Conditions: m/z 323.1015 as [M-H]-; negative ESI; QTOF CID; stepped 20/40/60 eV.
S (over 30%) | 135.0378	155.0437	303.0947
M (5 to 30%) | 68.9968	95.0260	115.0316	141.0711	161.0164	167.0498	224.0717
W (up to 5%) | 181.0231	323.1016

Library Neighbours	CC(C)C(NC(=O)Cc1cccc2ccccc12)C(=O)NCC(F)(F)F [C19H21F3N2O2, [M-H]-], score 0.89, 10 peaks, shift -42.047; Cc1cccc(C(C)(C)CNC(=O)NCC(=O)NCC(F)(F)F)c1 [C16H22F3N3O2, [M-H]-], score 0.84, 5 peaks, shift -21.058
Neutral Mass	324.1086
Formula	C16H15F3N2O2
Fragments	303.0947 C16H13F2N2O2-, 167.0498 C12H7O-, 161.0164 C5H3F2N2O2-, 155.0437 C4H6F3N2O-, 141.0711 C11H9-, 135.0378 C4H5F2N2O-, 115.0316 C4H4FN2O-, 68.9968 CF3-
Neutral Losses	FH (hydrogen fluoride) to 303.0947
Smiles	c12ccccc1cc(CC(=O)NCC(=O)NCC(F)(F)F)cc2
